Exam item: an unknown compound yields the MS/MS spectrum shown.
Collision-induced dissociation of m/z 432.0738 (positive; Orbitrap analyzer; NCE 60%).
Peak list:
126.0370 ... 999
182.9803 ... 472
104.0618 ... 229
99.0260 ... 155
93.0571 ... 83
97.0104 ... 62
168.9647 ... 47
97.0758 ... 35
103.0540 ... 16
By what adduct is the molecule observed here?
[M+H]+
Determine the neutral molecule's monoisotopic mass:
431.0667
Which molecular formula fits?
C20H22BrN3OS
From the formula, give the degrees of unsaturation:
11
Anyone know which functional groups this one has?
amide; benzene ring; thiophene; pyrazole; aryl bromide
Resolved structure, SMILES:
Cc1cc(C)n(C(CNC(=O)CCc2ccccc2Br)c2cccs2)n1
